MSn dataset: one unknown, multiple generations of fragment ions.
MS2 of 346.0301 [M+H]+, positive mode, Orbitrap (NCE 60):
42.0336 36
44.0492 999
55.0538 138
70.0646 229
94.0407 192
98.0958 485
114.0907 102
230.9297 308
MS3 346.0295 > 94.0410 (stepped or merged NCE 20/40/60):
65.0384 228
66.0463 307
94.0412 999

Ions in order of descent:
C13H17INO2+ -(C7H11INO)-> C6H6O+
Q: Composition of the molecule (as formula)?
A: C13H16INO2
Q: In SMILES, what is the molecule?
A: CN1CCC(OC(=O)c2ccccc2I)CC1
